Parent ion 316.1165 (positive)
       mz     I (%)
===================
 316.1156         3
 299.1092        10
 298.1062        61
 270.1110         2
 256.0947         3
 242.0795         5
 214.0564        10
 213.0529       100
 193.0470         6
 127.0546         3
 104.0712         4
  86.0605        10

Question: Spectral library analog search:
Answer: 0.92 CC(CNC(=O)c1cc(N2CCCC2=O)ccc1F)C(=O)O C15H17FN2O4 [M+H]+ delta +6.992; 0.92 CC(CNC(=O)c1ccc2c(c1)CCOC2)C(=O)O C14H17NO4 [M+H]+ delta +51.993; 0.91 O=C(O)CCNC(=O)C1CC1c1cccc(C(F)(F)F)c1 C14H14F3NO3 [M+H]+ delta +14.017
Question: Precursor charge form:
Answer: [M+H]+
Question: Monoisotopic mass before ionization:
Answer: 315.1082
Question: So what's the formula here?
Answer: C15H16F3NO3
Question: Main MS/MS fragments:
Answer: 298.1062 C15H15F3NO2+; 242.0795 C12H11F3NO+; 213.0529 C11H8F3O+; 104.0712 C4H10NO2+; 86.0605 C4H8NO+
Question: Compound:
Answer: 2-methyl-3-({2-[4-(trifluoromethyl)phenyl]cyclopropyl}formamido)propanoic acid
Question: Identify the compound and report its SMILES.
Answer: CC(CNC(=O)C1CC1c1ccc(C(F)(F)F)cc1)C(=O)O
Question: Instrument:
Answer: Bruker timsTOF Pro 2
Question: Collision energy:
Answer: 20 eV
Question: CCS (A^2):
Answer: 176.9
